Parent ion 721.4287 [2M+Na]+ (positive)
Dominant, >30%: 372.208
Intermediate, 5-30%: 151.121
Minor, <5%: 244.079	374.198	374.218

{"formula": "C19H31N3OS", "fragments": "372.208 C19H31N3NaOS+; 151.121 C7H16N2Na+", "groups": "tertiary amine, urea, thioether, benzene ring, pyrrolidine", "smiles": "CC(C)Sc1ccc(C(C)NC(=O)N2CCC(CN(C)C)C2)cc1", "instrument": "Bruker timsTOF Pro 2", "collision_energy": "20/40/60 eV combined", "ccs": "278.4"}
